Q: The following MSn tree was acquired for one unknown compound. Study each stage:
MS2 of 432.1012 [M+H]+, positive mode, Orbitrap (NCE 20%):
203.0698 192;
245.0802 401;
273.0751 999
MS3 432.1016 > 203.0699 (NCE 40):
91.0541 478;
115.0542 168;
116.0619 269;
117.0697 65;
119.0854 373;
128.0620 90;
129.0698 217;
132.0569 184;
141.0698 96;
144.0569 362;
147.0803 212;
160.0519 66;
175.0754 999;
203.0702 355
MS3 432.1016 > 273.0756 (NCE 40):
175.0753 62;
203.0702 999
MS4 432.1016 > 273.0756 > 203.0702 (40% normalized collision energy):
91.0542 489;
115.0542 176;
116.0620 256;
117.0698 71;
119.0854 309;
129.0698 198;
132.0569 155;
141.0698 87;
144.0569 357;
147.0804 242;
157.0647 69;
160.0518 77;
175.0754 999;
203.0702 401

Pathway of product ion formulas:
C22H20ClFNO5+ -(C10H9ClFNO2)-> C12H11O3+
C22H20ClFNO5+ -(C7H7ClFN)-> C15H13O5+ -(C3H2O2)-> C12H11O3+
{"formula": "C22H19ClFNO5", "smiles": "Cc1cc(OC(C)=O)c2c(C)c(CC(=O)NCc3c(F)cccc3Cl)c(=O)oc2c1"}
